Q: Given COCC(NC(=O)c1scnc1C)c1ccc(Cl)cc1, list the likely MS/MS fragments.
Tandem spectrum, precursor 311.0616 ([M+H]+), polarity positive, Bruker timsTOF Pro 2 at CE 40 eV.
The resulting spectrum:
strong (>30%): 100.0222 [C4H6NS+]
medium (5-30%): 73.0107 126.0015 [C5H4NOS+] 143.0280 [C5H7N2OS+]
weak (<5%): 134.0735 137.0158 [C8H6Cl+] 140.0271 [C7H7ClN+]
CCS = 178.9
